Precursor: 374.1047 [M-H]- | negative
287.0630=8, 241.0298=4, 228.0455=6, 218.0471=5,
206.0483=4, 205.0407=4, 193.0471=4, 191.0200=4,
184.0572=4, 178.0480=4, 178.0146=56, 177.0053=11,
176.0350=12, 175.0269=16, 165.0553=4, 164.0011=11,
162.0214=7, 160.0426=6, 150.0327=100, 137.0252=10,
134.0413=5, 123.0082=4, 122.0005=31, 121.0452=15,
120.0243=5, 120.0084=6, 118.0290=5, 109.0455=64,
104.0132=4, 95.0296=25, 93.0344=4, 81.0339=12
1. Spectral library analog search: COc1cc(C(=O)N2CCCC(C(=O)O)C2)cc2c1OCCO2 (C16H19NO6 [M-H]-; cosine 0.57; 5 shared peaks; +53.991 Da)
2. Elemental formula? C19H18FNO6
3. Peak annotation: 178.0146 C8H4NO4-; 176.0350 C9H6NO3-; 121.0452 C8H6F-; 109.0455 C7H6F-; 95.0296 C6H4F-
4. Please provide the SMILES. COc1cc(C(=O)NC(Cc2ccc(F)cc2)C(=O)O)cc2c1OCCO2
5. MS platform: Bruker timsTOF Pro 2
6. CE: 60 eV
7. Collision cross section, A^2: 191.9
